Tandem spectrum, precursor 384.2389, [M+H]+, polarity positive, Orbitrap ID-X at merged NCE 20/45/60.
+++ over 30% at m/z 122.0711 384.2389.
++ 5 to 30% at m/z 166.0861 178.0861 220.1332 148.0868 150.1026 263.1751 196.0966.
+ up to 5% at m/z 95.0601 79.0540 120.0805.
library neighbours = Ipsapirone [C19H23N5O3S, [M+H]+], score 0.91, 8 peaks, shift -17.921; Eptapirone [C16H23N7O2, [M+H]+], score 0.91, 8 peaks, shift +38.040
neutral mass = 383.2321
formula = C21H29N5O2
precursor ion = C21H30N5O2+
class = Diazinanes / Piperazines
smiles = C12C(=O)N(CCCCN3CCN(c4ncccn4)CC3)C(=O)C1C1CCC2C1
name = Tandospirone
